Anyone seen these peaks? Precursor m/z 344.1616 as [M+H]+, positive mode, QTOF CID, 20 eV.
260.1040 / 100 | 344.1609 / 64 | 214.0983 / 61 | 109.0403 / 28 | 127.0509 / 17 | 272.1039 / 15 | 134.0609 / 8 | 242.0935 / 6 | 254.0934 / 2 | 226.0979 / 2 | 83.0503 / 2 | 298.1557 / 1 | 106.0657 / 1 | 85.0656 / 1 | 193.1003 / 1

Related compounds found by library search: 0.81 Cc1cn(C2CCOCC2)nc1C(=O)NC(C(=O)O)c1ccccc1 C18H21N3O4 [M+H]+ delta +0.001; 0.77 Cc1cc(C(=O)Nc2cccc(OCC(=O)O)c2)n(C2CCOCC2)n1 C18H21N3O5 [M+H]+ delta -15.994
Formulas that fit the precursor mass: C15H22FN3O5 (-0.1 ppm), C18H21N3O4 (+3.3 ppm), C10H26ClN7O2S (-4.1 ppm), C17H24F2NO2P (+8.9 ppm), C11H26FN5O2S2 (+9.1 ppm); 50 CHNOPSFCl formulas within 10 ppm
Molecular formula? C18H21N3O4
Which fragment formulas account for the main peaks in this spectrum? 260.1040 C13H14N3O3+; 214.0983 C12H12N3O+; 109.0403 C5H5N2O+
The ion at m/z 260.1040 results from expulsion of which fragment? C5H8O
RDBE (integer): 10
Give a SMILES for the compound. Cc1cc(C(=O)Nc2cccc(CC(=O)O)c2)n(C2CCOCC2)n1
